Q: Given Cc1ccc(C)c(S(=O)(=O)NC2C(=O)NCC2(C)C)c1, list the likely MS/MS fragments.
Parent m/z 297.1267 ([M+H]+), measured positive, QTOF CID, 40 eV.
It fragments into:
strong (>30%): 105.0705
medium (5-30%): 77.0394 79.0552 91.0547 103.0548 125.0427 151.0221 153.0373
weak (<5%): 72.0815
CCS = 166.2
